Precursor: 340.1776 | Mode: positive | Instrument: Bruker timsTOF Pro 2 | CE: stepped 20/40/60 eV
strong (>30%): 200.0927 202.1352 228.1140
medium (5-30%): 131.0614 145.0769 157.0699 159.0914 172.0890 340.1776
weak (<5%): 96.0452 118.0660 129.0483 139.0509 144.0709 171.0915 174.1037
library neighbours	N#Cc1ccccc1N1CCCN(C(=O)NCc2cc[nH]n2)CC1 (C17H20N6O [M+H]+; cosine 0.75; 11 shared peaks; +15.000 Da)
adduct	[M+H]+
neutral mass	339.1695
formula	C18H21N5O2
groups	aniline nitrogen, nitrile, urea, benzene ring
smiles	Cc1cc(CNC(=O)N2CCCN(c3ccccc3C#N)CC2)no1
